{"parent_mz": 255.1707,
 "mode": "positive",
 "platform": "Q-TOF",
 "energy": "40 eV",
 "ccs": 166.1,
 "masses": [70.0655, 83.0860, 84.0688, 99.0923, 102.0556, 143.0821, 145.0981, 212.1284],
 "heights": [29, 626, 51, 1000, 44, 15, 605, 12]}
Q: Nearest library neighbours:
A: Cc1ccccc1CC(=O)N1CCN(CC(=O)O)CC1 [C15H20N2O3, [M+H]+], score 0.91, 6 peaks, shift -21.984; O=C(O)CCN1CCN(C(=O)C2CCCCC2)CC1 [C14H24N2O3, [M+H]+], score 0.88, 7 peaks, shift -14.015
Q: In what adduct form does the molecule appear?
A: [M+H]+
Q: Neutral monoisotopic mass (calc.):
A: 254.1630
Q: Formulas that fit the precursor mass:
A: C13H22N2O3 (+1.5 ppm), C10H23FN2O4 (-3.0 ppm), C13H25ClF2 (+8.4 ppm); 8 CHNOPSFCl formulas within 10 ppm
Q: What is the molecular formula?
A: C13H22N2O3
Q: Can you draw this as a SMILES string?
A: O=C(O)CN1CCN(C(=O)C2CCCCC2)CC1
